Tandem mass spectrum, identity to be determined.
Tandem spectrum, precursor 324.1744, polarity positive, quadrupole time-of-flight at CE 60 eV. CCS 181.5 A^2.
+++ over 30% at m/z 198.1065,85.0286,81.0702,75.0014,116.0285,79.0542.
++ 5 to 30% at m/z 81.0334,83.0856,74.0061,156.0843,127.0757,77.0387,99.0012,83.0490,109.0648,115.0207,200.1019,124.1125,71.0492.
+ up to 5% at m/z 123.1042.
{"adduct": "[M+H]+", "fragments": "198.1065 C9H16N3S+; 127.0757 C7H11O2+; 116.0285 C3H6N3S+; 85.0286 C4H5O2+; 83.0856 C6H11+; 81.0702 C6H9+; 81.0334 C5H5O+; 79.0542 C6H7+", "formula": "C16H25N3O2S", "rdbe": "6", "name": "N-[5-(cyclohexylmethyl)-1,3,4-thiadiazol-2-yl]-3-(oxolan-2-yl)propanamide", "smiles": "O=C(CCC1CCCO1)Nc1nnc(CC2CCCCC2)s1"}
